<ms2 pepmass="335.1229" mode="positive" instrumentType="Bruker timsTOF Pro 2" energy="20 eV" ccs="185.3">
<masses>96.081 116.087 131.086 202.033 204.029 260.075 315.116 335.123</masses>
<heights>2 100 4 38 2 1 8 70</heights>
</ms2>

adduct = [M+H]+
candidate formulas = C17H19FN2O2S (+1.5 ppm), C13H19FN2O7 (-6.0 ppm), C17H16F2N2O3 (+8.2 ppm); 73 CHNOPSFCl formulas within 10 ppm
formula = C17H19FN2O2S
fragments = 315.116 C17H19N2O2S+, 131.086 C10H11+, 116.087 C6H11FN+
groups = ester, tertiary amine, benzene ring, pyrrolidine, thiazole
name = 1-(2-fluoroethyl)pyrrolidin-3-yl 3-(2-methyl-1,3-thiazol-4-yl)benzoate
smiles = Cc1nc(-c2cccc(C(=O)OC3CCN(CCF)C3)c2)cs1
